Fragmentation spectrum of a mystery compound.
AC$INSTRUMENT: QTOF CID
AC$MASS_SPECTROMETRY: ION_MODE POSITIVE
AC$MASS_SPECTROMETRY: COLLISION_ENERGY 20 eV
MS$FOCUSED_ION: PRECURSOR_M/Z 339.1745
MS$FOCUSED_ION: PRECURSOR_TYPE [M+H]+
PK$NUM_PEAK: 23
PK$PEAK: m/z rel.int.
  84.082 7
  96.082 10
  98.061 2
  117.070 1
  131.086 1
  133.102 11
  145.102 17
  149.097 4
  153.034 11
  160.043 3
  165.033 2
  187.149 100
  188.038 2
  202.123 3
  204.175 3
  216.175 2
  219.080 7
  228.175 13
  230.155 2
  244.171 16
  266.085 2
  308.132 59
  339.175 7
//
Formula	C17H26N2O3S
Name	N-methyl-2-oxo-2-{2-[4-(propan-2-yl)phenyl]piperidin-1-yl}ethane-1-sulfonamide
Smiles	c1cc(C2CCCCN2C(=O)CS(=O)(=O)NC)ccc1C(C)C
